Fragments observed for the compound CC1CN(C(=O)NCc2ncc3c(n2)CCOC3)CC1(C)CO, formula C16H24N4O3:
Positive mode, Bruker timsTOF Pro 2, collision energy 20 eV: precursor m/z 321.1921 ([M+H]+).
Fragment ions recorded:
130.123 [713] C7H16NO+, 156.103 [51] C8H14NO2+, 162.067 [26] C8H8N3O+,
192.077 [999] C9H10N3O2+, 321.193 [797] C16H25N4O3+
